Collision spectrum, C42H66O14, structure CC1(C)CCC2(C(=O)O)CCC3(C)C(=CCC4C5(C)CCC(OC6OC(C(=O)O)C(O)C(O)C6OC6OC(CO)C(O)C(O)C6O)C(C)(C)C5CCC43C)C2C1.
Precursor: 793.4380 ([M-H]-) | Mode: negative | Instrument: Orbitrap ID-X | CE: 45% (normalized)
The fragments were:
613.378 (120), 569.388 (155), 523.381 (87, C34H51O4-), 455.355 (180, C30H47O3-), 453.339 (117, C30H45O3-), 157.014 (231, C6H5O5-), 139.004 (77, C6H3O4-), 119.035 (267, C4H7O4-), 113.024 (803, C5H5O3-), 101.024 (829, C4H5O3-), 99.009 (755, C4H3O3-), 95.014 (221, C5H3O2-), 89.024 (560, C3H5O3-), 87.009 (66, C3H3O3-), 85.029 (485, C4H5O2-), 83.014 (92, C4H3O2-), 75.009 (511, C2H3O3-), 73.029 (127, C3H5O2-), 71.014 (999, C3H3O2-), 59.014 (761, C2H3O2-)
